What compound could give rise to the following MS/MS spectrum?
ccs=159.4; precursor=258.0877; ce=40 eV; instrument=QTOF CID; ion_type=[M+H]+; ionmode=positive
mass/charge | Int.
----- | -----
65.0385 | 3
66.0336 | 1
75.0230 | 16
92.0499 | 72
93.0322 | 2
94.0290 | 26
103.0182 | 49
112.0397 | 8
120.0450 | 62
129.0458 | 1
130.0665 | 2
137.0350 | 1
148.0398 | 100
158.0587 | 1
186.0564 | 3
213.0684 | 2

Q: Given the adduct [M+H]+, what is the neutral mass? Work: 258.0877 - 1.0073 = 257.0804 Da.
The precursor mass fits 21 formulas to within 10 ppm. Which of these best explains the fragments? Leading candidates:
C13H11N3O3 +1.5 ppm, 100%
C10H12FN3O4 -3.0 ppm, 100%
C7H12N7O2P +5.5 ppm, 99%
Equal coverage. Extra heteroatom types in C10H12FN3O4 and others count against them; C13H11N3O3 stands (+1.5 ppm, RDBE 10).
Product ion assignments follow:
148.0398 C8H6NO2+, loss of C5H6N2O
120.0450 C7H6NO+, loss of C6H6N2O2
103.0182 C7H3O+, loss of C6H9N3O2
94.0290 C5H4NO+, loss of C8H8N2O2
92.0499 C6H6N+, loss of C7H6N2O3
75.0230 C6H3+, loss of C7H9N3O3
Fragment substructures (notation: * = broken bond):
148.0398 *C(=O)c1cccc(C(N)=O)c1
120.0450 *c1cccc(C(N)=O)c1
94.0290 *c1ncccc1O
75.0230 *c1cccc(*)c1
Everything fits NC(=O)c1cccc(C(=O)Nc2ncccc2O)c1, a C13H11N3O3 molecule.
